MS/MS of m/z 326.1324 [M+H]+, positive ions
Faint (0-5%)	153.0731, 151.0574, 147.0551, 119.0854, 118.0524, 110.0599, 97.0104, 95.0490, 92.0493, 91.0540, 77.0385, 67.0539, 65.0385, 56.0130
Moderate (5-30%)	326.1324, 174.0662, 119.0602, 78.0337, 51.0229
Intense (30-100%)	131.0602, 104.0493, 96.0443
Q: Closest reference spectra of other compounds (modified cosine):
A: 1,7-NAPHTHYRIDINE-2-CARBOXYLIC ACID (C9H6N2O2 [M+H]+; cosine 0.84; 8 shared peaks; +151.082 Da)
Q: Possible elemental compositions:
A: C10H21ClFN7S (-0.1 ppm), C18H19N3OS (+0.7 ppm), C14H22ClF2NO3 (-1.6 ppm); 24 CHNOPSFCl formulas within 5 ppm
Q: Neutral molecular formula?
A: C18H19N3OS
Q: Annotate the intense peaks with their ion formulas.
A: 174.0662 C9H8N3O+, 131.0602 C8H7N2+, 104.0493 C7H6N+
Q: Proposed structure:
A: c1(C2(C(=O)NCc3cnn4ccccc34)CCCC2)cccs1
Q: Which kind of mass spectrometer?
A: Orbitrap ID-X, MSn scans merged into one pseudo-MS2
Q: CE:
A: stepped or merged NCE 20/30/40/60
